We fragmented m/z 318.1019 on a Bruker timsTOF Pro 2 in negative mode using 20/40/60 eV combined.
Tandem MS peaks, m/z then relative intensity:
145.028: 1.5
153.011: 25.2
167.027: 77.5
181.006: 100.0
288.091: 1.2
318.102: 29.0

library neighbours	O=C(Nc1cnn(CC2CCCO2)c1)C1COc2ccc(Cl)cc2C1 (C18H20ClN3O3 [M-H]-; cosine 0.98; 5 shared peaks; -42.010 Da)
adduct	[M-H]-
neutral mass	319.1088
candidate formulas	C16H18ClN3O2 (+1.3 ppm), C14H14FN5O3 (+3.5 ppm), C15H23Cl2NO2 (-4.4 ppm), C17H21NOS2 (+8.5 ppm); 55 CHNOPSFCl formulas within 10 ppm
formula	C16H18ClN3O2
fragments	181.006 C9H6ClO2-, 167.027 C9H8ClO-, 153.011 C8H6ClO-
smiles	CCc1nn(C)cc1NC(=O)C1COc2ccc(Cl)cc2C1
name	6-chloro-N-(3-ethyl-1-methyl-1H-pyrazol-4-yl)-3,4-dihydro-2H-1-benzopyran-3-carboxamide
